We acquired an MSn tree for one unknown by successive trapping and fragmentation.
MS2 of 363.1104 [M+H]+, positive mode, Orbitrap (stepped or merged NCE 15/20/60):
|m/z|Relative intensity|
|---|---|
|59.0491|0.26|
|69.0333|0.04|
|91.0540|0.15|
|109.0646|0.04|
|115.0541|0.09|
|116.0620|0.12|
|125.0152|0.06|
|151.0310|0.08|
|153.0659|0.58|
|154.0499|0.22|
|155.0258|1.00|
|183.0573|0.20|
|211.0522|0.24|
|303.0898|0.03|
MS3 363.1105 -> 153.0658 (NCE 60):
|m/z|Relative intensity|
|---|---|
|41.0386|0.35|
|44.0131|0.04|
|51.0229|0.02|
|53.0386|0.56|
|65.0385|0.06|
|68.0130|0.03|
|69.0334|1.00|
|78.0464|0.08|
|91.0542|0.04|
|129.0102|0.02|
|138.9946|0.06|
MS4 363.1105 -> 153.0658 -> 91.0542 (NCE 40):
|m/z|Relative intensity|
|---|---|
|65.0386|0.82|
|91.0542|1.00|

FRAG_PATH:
C18H20ClN2O4+ -(C11H11ClO2)-> C7H9N2O2+
{"formula": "C18H19ClN2O4", "smiles": "c1(C2CC2)cc(C(=O)NC(CC)(C(=O)OC)c2ccc(Cl)cc2)no1"}
